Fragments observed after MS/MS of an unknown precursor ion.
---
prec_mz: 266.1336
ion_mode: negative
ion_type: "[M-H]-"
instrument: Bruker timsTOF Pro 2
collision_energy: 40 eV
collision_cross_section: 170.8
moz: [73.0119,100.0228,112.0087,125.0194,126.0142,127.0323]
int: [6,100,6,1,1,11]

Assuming [M-H]-, what neutral mass results? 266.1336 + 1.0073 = 267.1409 Da.
Got 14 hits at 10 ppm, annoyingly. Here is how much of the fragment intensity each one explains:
C13H21N3OS +1.3 ppm, 100%
C11H26NO2PS -4.9 ppm, 100%
C10H19F2N3O3 +5.3 ppm, 93%
Rather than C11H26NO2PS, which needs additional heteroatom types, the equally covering C13H21N3OS is selected (+1.3 ppm, RDBE 5).
Diagnostic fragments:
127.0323 C5H7N2S-, loss of C8H13NO
112.0087 C4H4N2S-, loss of C9H16NO
100.0228 C4H6NS-, loss of C9H14N2O
Product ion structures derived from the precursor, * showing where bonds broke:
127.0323 *Nc1sc(C)nc1C
Taken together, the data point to 3-(2,4-dimethyl-1,3-thiazol-5-yl)-1-[(1-methylcyclopentyl)methyl]urea (C13H21N3OS; Cc1nc(C)c(NC(=O)NCC2(C)CCCC2)s1).
